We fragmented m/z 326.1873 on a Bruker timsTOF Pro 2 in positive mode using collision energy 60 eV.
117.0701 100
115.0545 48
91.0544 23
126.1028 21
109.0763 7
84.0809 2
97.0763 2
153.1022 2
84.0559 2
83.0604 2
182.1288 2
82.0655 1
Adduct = [M+H]+
Neutral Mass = 325.1790
Candidate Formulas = C19H23N3O2 (+3.1 ppm), C16H27ClF3N (+5.0 ppm), C12H28FN5S2 (+9.2 ppm), C13H28ClN3O4 (+9.8 ppm); 27 CHNOPSFCl formulas within 10 ppm
Formula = C19H23N3O2
Precursor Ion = C19H24N3O2+
Diagnostic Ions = 91.0544 = benzyl/tropylium; 84.0809 = tetrahydropyridinium (piperidine type)
Smiles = CCc1nc(C2CCCN(C(=O)C3CCc4ccccc43)C2)no1
